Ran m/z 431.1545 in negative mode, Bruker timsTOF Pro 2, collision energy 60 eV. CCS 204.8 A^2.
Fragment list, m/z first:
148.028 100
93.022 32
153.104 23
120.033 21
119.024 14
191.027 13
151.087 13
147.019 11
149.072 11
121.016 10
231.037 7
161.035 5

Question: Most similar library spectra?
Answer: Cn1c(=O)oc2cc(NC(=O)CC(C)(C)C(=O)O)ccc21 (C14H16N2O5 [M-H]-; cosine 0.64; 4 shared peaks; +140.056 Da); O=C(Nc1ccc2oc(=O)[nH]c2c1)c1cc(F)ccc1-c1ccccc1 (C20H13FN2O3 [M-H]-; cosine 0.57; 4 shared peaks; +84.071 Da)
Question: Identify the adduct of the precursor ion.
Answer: [M+HCOO]-
Question: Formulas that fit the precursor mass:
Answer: C17H21F3N4O3 (-0.7 ppm), C15H23FN6O3S (+6.9 ppm), C19H28Cl2N2O2 (+9.1 ppm); 108 CHNOPSFCl formulas within 10 ppm
Question: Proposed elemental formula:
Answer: C17H21F3N4O3
Question: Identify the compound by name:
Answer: 3-oxo-N-{[6-(2,2,2-trifluoroethoxy)pyridin-2-yl]methyl}-2,8-diazaspiro[4.5]decane-8-carboxamide
Question: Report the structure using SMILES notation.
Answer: FC(F)(F)COc1cccc(CNC(=O)N2CCC3(CC2)CNC(=O)C3)n1
